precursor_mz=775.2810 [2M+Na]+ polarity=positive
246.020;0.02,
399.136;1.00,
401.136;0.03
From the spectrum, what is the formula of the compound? C19H24N2O4S
Give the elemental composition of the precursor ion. C38H48N4NaO8S2+
Structural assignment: CCOC(=O)C1(NC(=O)Cc2nc(-c3cccs3)oc2C)CCCCC1
Instrument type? Bruker timsTOF Pro 2
Which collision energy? 60 eV
Collision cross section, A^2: 274.2
